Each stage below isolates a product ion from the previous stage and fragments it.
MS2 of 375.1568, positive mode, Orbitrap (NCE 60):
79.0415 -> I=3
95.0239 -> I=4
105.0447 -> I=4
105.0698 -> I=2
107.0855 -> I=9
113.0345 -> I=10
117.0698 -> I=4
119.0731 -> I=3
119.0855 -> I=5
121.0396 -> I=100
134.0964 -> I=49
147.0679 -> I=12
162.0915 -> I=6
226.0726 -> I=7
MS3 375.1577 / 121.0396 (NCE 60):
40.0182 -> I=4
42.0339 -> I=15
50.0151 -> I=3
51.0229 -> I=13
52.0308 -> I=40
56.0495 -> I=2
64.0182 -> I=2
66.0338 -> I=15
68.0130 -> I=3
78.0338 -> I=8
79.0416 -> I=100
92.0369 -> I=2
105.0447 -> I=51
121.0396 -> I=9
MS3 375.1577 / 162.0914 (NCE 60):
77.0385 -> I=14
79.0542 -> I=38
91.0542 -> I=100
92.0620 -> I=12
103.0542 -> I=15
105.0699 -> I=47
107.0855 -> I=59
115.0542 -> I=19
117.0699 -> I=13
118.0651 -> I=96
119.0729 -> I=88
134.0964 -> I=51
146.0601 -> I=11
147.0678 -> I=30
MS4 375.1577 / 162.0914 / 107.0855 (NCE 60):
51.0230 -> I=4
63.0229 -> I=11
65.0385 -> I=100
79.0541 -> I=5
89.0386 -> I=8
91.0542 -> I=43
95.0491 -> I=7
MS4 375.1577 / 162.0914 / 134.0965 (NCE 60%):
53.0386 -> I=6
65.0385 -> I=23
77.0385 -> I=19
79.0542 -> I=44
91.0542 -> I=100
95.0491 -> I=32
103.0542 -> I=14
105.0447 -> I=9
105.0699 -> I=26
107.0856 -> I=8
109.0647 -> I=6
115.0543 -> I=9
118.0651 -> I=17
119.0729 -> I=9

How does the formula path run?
C20H19N6O2+, minus C10H7N5O gives C10H12NO+, minus C2HNO gives C8H11+
C20H19N6O2+, minus C10H7N5O gives C10H12NO+, minus CO gives C9H12N+
Adduct	[M+H]+
Formula	C20H18N6O2
Class	Anilides
Smiles	c1cc(-c2nc(-c3cn(CC(=O)Nc4cc(C)ccc4C)cn3)no2)ccn1
